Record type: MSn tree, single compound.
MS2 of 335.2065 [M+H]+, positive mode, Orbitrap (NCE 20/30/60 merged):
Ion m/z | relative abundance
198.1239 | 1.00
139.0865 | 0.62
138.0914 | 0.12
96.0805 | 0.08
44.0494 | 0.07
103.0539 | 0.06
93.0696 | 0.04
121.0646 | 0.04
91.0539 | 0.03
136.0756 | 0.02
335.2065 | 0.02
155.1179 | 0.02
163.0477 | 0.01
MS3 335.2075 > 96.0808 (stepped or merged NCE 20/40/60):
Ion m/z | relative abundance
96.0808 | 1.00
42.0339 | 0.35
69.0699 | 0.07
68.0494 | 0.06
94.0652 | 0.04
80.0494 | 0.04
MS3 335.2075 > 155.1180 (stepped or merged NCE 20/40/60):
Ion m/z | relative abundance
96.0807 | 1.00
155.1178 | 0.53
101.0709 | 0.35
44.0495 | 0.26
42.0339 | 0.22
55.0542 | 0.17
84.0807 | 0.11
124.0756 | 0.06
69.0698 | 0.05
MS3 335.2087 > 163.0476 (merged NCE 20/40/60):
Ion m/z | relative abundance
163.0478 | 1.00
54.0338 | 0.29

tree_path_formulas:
C17H27N4O3+ -(C11H17N3O3)-> C6H10N+
C17H27N4O3+ -(C9H12N2O2)-> C8H15N2O+
formula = C17H26N4O3
smiles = CNC(=O)CN1CCC(NC(=O)N2CCC(c3ccco3)C2)CC1
